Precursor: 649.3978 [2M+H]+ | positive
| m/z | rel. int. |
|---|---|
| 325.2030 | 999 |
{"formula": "C19H24N4O", "fragments": "325.2030 C19H25N4O+", "instrument": "Bruker timsTOF Pro 2", "collision_energy": "20 eV", "ccs": "268.0"}
